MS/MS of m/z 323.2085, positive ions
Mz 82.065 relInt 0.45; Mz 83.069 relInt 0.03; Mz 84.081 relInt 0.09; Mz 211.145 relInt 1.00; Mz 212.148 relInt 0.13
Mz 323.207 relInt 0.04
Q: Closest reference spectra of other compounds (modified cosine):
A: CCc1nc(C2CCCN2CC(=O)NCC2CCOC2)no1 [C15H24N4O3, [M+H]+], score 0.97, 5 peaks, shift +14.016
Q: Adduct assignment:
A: [M+H]+
Q: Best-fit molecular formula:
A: C16H26N4O3
Q: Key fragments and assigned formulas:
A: 211.145 C11H19N2O2+; 84.081 C5H10N+; 82.065 C5H8N+
Q: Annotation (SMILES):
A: c1(C2CCCN2CC(=O)NCC2CCOC2)noc(C(C)C)n1
Q: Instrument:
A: Bruker timsTOF Pro 2
Q: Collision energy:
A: 20/40/60 eV combined
Q: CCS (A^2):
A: 181.2
